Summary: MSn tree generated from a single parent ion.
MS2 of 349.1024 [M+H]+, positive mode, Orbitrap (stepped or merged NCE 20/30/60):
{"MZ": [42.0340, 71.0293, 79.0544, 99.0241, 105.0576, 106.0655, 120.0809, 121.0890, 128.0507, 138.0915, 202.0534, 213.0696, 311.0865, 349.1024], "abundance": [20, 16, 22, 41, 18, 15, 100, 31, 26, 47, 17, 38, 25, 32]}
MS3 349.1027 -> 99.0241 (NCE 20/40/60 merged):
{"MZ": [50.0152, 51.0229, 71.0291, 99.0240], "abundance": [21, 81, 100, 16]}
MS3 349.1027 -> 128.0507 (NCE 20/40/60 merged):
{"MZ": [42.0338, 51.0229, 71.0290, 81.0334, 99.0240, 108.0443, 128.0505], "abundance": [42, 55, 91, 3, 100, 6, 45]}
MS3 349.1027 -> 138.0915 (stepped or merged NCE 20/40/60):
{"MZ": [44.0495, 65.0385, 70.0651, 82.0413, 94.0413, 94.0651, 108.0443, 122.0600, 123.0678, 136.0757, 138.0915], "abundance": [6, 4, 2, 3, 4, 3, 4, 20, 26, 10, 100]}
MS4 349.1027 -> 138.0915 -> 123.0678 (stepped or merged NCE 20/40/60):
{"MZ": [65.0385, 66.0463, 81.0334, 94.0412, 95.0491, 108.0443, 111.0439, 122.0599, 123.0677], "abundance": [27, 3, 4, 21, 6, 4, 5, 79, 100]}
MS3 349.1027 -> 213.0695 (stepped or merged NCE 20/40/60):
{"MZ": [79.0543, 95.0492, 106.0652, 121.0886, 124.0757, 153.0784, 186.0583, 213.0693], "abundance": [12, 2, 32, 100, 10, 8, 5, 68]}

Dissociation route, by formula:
C14H19F2N2O4S+ -(C9H15FN2O3S)-> C5H4FO+
C14H19F2N2O4S+ -(C8H12FNO3S)-> C6H7FNO+
C14H19F2N2O4S+ -(C5H6F2O2)-> C9H13N2O2S+
Which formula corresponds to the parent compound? C14H18F2N2O4S. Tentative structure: CN(C)c1cccc(S(=O)(=O)N2CCC(F)(F)C(C(=O)O)C2)c1.
